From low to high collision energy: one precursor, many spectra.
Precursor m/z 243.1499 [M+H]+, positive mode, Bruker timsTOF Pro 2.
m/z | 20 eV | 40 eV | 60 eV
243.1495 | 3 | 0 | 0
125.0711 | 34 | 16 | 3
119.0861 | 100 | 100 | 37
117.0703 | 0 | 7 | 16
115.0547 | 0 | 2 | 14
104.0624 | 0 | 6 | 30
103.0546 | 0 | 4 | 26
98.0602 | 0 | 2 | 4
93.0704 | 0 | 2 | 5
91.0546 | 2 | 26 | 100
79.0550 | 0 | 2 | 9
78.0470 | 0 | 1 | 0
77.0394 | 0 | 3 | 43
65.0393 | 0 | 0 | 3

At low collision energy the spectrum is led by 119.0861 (C9H11+); at high energy, 91.0546 (C7H7+) takes over.
formula: C15H18N2O
smiles: Cc1ccc(Cn2cnc(C)c(C)c2=O)cc1C
